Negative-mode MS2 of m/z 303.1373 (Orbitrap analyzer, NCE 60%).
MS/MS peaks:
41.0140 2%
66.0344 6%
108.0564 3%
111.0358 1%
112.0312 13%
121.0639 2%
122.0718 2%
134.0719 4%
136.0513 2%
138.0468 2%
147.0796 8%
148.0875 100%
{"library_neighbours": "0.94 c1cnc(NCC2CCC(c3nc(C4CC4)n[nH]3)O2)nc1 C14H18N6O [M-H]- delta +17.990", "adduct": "[M-H]-", "neutral_mass": "304.1448", "candidate_formulas": "C14H17FN6O (-0.7 ppm), C14H25FN2S2 (+0.8 ppm), C9H17F5N6 (+3.6 ppm), C13H21FN2O5 (+3.7 ppm); 14 CHNOPSFCl formulas within 5 ppm", "formula": "C14H17FN6O", "groups": "pyrimidine; aryl fluoride", "smiles": "Fc1cnc(NCC2CCC(c3nc(C4CC4)n[nH]3)O2)nc1", "name": "N-{[(2R,5S)-5-(3-cyclopropyl-1H-1,2,4-triazol-5-yl)oxolan-2-yl]methyl}-5-fluoropyrimidin-2-amine"}
